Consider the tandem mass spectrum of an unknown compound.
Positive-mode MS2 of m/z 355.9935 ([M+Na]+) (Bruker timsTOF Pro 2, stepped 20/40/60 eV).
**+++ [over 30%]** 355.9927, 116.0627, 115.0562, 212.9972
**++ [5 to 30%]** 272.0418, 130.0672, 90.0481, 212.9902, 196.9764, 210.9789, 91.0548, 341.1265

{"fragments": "212.9972 C10H6NaO2S+, 116.0627 C9H8+", "formula": "C12H16BrNO3S", "groups": "methoxy; sulfonamide; benzene ring; aryl bromide", "smiles": "c1cc(C2(NS(=O)(=O)CCOC)CC2)ccc1Br"}
